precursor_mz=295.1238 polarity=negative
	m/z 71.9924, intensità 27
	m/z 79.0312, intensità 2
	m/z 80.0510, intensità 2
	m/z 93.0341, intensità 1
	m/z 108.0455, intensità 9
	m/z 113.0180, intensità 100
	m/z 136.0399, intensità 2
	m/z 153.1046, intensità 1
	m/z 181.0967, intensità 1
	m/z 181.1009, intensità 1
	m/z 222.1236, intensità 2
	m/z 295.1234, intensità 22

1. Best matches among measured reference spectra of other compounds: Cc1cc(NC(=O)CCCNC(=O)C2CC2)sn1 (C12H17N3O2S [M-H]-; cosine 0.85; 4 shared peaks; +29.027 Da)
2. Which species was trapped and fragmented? [M-H]-
3. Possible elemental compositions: C13H20N4O2S (+1.3 ppm), C8H21ClN8S (+4.2 ppm), C10H18F6N2O (-4.2 ppm), C9H20N4O7 (-7.2 ppm), C13H17FN4O3 (+8.8 ppm); 26 CHNOPSFCl formulas within 10 ppm
4. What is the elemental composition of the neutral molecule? C13H20N4O2S
5. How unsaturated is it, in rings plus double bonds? 6
6. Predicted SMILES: s1nc(C)cc1NC(=O)C1CCN(C(=O)N(C)C)CC1
7. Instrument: Bruker timsTOF Pro 2
8. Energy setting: 40 eV
9. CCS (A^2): 177.1
